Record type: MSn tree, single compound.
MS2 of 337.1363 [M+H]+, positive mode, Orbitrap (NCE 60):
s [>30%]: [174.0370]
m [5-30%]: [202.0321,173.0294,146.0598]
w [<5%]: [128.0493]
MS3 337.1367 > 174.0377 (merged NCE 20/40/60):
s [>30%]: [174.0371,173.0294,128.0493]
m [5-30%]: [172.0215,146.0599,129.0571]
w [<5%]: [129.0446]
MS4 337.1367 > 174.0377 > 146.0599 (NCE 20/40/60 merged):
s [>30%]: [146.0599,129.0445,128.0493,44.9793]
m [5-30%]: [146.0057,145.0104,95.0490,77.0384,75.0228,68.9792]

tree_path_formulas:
C20H21N2OS+ -(C10H13NO)-> C10H8NS+
Write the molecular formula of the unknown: C20H20N2OS. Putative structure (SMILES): Cc1cc(C)c(NC(=O)CSc2nccc3ccccc23)c(C)c1.
